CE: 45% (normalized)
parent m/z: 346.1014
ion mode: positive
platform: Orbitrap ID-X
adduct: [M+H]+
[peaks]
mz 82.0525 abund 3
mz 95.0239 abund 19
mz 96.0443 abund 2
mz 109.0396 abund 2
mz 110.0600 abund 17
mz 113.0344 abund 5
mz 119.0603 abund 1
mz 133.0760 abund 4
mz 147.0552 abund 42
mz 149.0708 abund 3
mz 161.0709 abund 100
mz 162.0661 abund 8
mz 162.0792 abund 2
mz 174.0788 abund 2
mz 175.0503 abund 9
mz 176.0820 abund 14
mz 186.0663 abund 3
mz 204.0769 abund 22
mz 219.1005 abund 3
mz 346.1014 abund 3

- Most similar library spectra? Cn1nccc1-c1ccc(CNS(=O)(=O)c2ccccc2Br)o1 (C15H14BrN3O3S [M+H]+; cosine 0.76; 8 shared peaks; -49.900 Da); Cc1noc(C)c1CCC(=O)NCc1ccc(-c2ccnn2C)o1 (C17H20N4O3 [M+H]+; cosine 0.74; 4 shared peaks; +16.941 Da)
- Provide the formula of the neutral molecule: C17H16FN3O2S
- Annotated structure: Cn1nccc1-c1ccc(CNC(=O)CSc2ccc(F)cc2)o1
